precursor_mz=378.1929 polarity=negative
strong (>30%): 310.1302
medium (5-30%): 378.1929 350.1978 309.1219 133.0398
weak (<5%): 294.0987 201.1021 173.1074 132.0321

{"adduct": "[M-H]-", "neutral_mass": "379.2008", "formula": "C21H25N5O2", "rdbe": "12", "name": "1-cyclopentyl-N-{[2-(dimethylamino)pyridin-4-yl]methyl}-2-oxo-2,3-dihydro-1H-1,3-benzodiazole-5-carboxamide", "smiles": "CN(C)c1cc(CNC(=O)c2ccc3c(c2)[nH]c(=O)n3C2CCCC2)ccn1", "instrument": "Orbitrap ID-X", "collision_energy": "45% (normalized)"}
